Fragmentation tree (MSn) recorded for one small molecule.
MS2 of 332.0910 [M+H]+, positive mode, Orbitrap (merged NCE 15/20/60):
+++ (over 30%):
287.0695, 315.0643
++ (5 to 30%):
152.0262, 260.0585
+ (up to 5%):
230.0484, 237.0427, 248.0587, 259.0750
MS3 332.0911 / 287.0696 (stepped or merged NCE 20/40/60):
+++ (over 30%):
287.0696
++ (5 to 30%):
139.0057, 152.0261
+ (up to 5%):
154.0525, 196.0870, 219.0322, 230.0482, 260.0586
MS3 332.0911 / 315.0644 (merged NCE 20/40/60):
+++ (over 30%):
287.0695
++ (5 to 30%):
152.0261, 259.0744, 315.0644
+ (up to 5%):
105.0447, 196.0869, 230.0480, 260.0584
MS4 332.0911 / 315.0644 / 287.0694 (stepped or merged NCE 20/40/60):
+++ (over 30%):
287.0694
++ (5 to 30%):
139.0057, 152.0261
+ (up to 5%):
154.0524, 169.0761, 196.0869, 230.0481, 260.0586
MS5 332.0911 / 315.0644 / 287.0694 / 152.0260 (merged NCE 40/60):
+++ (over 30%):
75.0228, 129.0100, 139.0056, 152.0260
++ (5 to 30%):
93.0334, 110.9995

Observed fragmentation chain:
C15H15ClN5O2+, minus CH3NO gives C14H12ClN4O+
C15H15ClN5O2+, minus H3N gives C15H12ClN4O2+, minus CO gives C14H12ClN4O+
Q: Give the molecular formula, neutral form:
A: C15H14ClN5O2
Q: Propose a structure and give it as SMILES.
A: Cc1nn(CC(N)=O)c(=O)c2nn(-c3ccccc3Cl)c(C)c12
